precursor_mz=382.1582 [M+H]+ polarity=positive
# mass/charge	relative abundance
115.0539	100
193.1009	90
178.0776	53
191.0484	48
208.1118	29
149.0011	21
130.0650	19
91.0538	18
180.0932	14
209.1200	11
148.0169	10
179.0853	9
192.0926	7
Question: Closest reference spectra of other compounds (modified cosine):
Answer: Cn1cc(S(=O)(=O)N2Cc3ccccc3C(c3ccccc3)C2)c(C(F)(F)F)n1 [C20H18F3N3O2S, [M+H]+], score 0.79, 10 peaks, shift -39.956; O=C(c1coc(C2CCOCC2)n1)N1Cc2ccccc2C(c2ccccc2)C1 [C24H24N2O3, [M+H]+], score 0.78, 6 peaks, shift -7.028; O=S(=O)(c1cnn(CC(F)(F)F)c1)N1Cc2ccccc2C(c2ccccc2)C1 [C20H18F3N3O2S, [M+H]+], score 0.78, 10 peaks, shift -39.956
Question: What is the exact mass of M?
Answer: 381.1511
Question: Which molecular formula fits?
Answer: C21H23N3O2S
Question: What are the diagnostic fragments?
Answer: 91.0538 = benzyl/tropylium
Question: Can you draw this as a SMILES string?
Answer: CC(C)n1cnc(S(=O)(=O)N2Cc3ccccc3C(c3ccccc3)C2)c1
Question: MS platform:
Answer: Orbitrap ID-X
Question: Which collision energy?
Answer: NCE 45%
